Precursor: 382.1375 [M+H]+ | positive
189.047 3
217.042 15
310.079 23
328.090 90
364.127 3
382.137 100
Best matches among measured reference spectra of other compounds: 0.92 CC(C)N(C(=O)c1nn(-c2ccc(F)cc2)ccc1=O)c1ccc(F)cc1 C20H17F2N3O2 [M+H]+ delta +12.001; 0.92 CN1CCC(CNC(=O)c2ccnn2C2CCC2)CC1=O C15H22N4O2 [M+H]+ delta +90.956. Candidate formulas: C11H26F2N3O5PS (+0.9 ppm), C14H28N3O3PS2 (-2.0 ppm), C21H17F2N3O2 (+3.5 ppm), C15H25ClF5NS (-3.7 ppm), C14H22F2N3O5P (+9.7 ppm); 114 CHNOPSFCl formulas within 10 ppm. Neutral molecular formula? C21H17F2N3O2. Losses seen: H2O (water) to 364.127. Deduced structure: O=C(c1nn(-c2ccc(F)cc2)ccc1=O)N(c1ccc(F)cc1)C1CCC1. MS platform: Bruker timsTOF Pro 2. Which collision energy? 20 eV. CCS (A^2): 181.1.
